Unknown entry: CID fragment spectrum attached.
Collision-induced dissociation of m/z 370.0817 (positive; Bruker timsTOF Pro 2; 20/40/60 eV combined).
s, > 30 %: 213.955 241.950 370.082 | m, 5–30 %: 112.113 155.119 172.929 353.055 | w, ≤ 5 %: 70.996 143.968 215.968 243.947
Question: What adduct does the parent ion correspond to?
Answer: [M+H]+
Question: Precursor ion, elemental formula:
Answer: C16H21ClN3OS2+
Question: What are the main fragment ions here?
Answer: 353.055 C16H18ClN2OS2+, 241.950 C9H5ClNOS2+, 213.955 C8H5ClNS2+
Question: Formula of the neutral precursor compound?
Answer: C16H20ClN3OS2
Question: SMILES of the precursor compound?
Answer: Cc1nc(-c2ccc(Cl)s2)sc1C(=O)N1CCCC(C(C)N)C1
